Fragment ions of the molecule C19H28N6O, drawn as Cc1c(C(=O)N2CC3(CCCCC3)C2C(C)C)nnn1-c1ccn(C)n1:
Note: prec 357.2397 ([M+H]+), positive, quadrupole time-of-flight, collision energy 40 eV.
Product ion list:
30-100%:
93.0455 121.0407 122.0722 162.0671 [C8H8N3O+] 164.0828 [C8H10N3O+] 190.0735 [C8H8N5O+]
5-30%:
95.0863 [C7H11+] 107.0611 109.0768 134.0722 135.0563 136.0879 166.1601 [C11H20N+] 219.0995 [C9H11N6O+]
0-5%:
81.0707 [C6H9+] 95.0610 124.0881 139.0511 204.1757 208.0838
Collision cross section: 191.7
